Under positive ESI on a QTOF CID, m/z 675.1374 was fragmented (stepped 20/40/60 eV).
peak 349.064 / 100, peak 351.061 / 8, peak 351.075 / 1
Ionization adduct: [2M+Na]+. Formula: C14H15FN2O4S.
